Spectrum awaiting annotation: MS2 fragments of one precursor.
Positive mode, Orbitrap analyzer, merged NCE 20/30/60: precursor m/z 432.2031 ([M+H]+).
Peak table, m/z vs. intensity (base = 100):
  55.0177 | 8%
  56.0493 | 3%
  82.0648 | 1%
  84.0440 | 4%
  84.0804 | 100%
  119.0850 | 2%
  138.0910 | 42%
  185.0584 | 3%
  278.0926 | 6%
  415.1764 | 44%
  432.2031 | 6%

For [M+H]+ the neutral molecule weighs 432.2031 - 1.0073 = 431.1958.
59 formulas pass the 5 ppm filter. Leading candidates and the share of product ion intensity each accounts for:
C15H27FN9O3P -0.1 ppm, 100%
C24H25N5O3 +0.2 ppm, 100%
C18H31Cl2N7O -2.1 ppm, 100%
C19H26ClN9O +2.2 ppm, 100%
C18H26N9O2P +2.6 ppm, 100%
Fragment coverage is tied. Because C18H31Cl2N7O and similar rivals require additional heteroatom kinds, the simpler C24H25N5O3 is chosen (+0.2 ppm; RDBE 15).
Major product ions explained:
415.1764 C24H23N4O3+, loss of ammonia (H3N)
278.0926 C16H12N3O2+, loss of C8H14N2O
138.0910 C8H12NO+, loss of C16H14N4O2
84.0804 C5H10N+, loss of C19H16N4O3; tetrahydropyridinium (piperidine type)
55.0177 C3H3O+, loss of C21H23N5O2
Answer: Btk inhibitor 2; C24H25N5O3; C=CC(=O)N1CCCC(n2nc(-c3ccc(Oc4ccccc4)cc3)c(C(N)=O)c2N)C1
